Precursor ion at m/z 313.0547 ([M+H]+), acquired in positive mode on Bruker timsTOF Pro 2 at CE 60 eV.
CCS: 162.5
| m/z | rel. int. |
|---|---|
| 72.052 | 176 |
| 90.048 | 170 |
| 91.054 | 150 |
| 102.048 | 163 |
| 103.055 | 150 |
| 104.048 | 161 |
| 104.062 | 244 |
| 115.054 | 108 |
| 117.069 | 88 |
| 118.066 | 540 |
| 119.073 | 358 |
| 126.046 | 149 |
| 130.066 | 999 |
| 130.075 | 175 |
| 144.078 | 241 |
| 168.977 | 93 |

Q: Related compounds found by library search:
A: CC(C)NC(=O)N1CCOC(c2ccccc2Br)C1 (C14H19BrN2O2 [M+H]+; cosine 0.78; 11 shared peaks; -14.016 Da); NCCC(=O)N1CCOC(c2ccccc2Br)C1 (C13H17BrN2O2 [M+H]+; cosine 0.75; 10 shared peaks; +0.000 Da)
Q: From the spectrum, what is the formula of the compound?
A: C13H17BrN2O2
Q: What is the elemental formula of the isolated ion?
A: C13H18BrN2O2+
Q: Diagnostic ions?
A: 91.054 = benzyl/tropylium
Q: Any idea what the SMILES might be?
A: C(C)(N)C(=O)N1CCOC(c2ccccc2Br)C1
